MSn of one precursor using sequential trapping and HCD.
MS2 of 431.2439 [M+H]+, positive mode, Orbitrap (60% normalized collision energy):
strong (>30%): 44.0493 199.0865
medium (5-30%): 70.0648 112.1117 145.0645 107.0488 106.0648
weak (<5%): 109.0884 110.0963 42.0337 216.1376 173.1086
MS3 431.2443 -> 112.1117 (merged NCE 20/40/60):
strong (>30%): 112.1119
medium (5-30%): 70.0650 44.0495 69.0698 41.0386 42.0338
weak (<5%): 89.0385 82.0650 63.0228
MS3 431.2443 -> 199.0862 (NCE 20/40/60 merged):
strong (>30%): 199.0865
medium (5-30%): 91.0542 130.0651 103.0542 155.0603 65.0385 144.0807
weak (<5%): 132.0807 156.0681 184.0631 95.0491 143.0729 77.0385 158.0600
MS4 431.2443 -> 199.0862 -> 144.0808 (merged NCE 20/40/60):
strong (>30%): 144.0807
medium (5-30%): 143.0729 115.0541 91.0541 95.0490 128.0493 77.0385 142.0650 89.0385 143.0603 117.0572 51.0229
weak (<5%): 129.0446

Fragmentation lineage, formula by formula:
C26H31N4O2+ -(C19H17N3O2)-> C7H14N+
C26H31N4O2+ -(C14H20N2O)-> C12H11N2O+ -(C2HNO)-> C10H10N+
FORMULA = C26H30N4O2
SMILES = Cc1ccccc1-n1ncc(C(=O)NC2CC3(CCN(C)CC3)Oc3ccccc32)c1C
